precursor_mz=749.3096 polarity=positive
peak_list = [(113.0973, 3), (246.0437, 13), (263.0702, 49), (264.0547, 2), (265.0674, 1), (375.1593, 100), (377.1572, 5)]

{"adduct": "[2M+H]+", "neutral_mass": "374.1510", "formula": "C19H23ClN4O2", "precursor_ion": "C38H47Cl2N8O4+", "smiles": "CCCC1(NC(=O)c2nc(C3CC3)n(-c3ccccc3Cl)n2)CCOC1", "name": "1-(2-chlorophenyl)-5-cyclopropyl-N-(3-propyloxolan-3-yl)-1H-1,2,4-triazole-3-carboxamide", "instrument": "Bruker timsTOF Pro 2", "collision_energy": "20/40/60 eV combined", "ccs": "269.4"}
